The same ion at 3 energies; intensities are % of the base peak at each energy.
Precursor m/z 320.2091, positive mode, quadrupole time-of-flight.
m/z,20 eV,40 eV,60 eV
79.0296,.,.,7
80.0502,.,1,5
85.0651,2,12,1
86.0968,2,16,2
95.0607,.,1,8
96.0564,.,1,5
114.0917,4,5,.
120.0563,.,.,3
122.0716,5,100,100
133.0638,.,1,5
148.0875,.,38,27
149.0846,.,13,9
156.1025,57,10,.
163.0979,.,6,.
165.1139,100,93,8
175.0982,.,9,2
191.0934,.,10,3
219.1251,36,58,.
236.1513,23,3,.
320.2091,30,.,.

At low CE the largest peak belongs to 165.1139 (C8H13N4+); by high CE, 122.0716 (C6H8N3+) is largest.
{"adduct": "[M+H]+", "formula": "C16H25N5O2", "smiles": "CCC(C)C(=O)NCCC(=O)N1CCN(c2ncccn2)CC1"}
